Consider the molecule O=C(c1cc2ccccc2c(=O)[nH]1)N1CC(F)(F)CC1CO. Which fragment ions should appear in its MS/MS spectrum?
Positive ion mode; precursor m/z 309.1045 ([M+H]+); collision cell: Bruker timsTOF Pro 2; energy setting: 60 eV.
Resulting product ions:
[
(80.0495 44)
(89.0386 999)
(117.0337 114)
(120.0625 20)
(144.0447 436)
]
